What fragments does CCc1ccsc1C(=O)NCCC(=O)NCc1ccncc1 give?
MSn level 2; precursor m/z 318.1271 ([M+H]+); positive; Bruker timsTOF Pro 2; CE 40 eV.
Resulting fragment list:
strong (>30%): 139.0218 [C7H7OS+]
medium (5-30%): 97.0109 [C5H5S+] 111.0265 [C6H7S+] 141.0183
weak (<5%): 77.0383 [C6H5+] 109.0763 [C6H9N2+] 121.0111 [C7H5S+] 163.0872 [C9H11N2O+]
